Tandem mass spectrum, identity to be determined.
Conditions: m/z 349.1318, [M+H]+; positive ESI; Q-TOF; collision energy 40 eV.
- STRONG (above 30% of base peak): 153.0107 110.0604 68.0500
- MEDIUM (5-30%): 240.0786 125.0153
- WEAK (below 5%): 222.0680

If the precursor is [M+H]+, then M = 349.1318 - 1.0073 = 348.1245 Da.
Of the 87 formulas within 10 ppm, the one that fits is C18H21ClN2O3 (+1.3 ppm, RDBE 9).
Key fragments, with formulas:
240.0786 C12H15ClNO2+, loss of C6H7NO
222.0680 C12H13ClNO+, loss of C6H9NO2
153.0107 C8H6ClO+, loss of C10H16N2O2
125.0153 C7H6Cl+, loss of C11H16N2O3; chlorobenzyl
110.0604 C6H8NO+, loss of C12H14ClNO2
68.0500 C4H6N+, loss of C14H16ClNO3
Formula C18H21ClN2O3 - structure Cc1noc(C)c1COC1CCN(C(=O)c2cccc(Cl)c2C)C1.
Positional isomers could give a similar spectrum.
